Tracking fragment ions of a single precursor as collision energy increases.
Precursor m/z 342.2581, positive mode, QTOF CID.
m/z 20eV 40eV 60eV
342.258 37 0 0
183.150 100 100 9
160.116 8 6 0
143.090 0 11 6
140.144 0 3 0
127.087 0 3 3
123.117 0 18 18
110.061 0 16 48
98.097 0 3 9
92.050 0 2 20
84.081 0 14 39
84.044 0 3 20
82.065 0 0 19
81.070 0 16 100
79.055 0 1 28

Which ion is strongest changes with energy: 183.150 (C10H19N2O+) at the low end, 81.070 (C6H9+) at the high end.
So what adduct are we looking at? [M+H]+. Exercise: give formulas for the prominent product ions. 183.150 C10H19N2O+, 143.090 C8H15S+, 123.117 C9H15+, 110.061 C6H8NO+, 92.050 C6H6N+, 84.081 C5H10N+, 84.044 C4H6NO+, 82.065 C5H8N+. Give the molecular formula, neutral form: C18H35N3OS. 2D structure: CCSC1CCCCC1NC(=O)NC1CC(C)(C)NC(C)(C)C1. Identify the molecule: 3-[2-(ethylsulfanyl)cyclohexyl]-1-(2,2,6,6-tetramethylpiperidin-4-yl)urea.
